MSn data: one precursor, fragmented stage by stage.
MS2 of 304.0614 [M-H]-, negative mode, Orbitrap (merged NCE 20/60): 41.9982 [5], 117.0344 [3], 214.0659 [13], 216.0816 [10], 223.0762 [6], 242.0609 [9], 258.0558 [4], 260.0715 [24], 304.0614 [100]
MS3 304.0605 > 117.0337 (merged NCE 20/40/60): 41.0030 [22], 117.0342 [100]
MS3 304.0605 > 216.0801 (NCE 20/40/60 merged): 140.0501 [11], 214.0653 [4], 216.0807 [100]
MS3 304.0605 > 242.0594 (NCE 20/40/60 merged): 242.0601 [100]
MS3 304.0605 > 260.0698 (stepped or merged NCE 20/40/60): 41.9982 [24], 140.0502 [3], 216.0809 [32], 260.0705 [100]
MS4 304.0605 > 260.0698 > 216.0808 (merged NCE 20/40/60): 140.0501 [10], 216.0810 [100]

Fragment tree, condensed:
C18H10NO4- -(CH2O3)-> C17H8NO-
C18H10NO4- -(CO2)-> C17H10NO2- -(CO2)-> C16H10N-
1. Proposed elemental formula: C18H11NO4
2. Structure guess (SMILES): O=C1NC(=O)c2c(O)c(-c3ccccc3)c(O)c3cccc1c23
